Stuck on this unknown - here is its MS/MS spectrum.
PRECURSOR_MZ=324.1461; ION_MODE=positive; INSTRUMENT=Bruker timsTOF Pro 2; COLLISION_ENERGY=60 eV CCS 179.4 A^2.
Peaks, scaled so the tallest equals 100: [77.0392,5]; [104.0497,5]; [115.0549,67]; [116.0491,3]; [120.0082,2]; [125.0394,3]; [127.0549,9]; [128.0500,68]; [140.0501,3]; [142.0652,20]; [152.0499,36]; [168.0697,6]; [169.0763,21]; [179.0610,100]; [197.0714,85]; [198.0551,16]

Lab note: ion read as [M+H]+, so M = 324.1461 - 1.0073 = 323.1388 Da.
There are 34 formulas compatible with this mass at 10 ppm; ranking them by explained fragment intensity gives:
C17H17N5O2 +1.9 ppm, 100%
C12H15F2N9 -9.4 ppm, 74%
C15H16F3N5 +9.4 ppm, 74%
C12H18ClN9 +4.5 ppm, 70%
C9H21N7O4S +3.9 ppm, 68%
The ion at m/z 198.0551 discriminates the candidates: C17H17N5O2 gives C12H8NO2+, while C12H15F2N9 offers no subformula.
Highest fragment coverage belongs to C17H17N5O2, which deviates by +1.9 ppm and has RDBE 12.
Fragment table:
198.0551 C12H8NO2+, loss of C5H10N4
197.0714 C12H9N2O+, loss of C5H9N3O
179.0610 C12H7N2+, loss of C5H11N3O2
169.0763 C11H9N2+, loss of C6H9N3O2
168.0697 C11H8N2+, loss of C6H10N3O2
152.0499 C11H6N+, loss of C6H12N4O2
142.0652 C10H8N+, loss of C7H10N4O2
Product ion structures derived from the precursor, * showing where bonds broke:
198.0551 *C(=O)c1ccc(-c2ccccc2)[nH]c1=O
Everything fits CC(Cn1cncn1)NC(=O)c1ccc(-c2ccccc2)[nH]c1=O, a C17H17N5O2 molecule.
